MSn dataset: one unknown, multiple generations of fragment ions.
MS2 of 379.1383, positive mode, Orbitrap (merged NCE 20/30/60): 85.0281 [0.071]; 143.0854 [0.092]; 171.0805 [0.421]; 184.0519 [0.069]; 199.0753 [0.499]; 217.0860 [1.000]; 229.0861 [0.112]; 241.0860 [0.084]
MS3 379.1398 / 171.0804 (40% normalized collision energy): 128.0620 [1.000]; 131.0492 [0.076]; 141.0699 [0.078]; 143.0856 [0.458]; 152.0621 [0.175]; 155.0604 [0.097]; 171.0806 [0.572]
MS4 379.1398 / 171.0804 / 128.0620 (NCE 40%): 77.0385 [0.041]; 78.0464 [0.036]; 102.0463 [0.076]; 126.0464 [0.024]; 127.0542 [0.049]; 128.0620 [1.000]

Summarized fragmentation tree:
C19H23O8+, minus C7H12O7 gives C12H11O+, minus C2H3O gives C10H8+
- Adduct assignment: [M+H]+
- What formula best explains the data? C19H22O8
- Superclass/class: Organooxygen compounds / Carbohydrates and carbohydrate conjugates
- Assigned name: Ethanone, 1-[1-(beta-D-glucopyranosyloxy)-8-hydroxy-3-methyl-2-naphthalenyl]-
- Molecular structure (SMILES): CC(=O)c1c(C)cc2cccc(O)c2c1OC1OC(CO)C(O)C(O)C1O
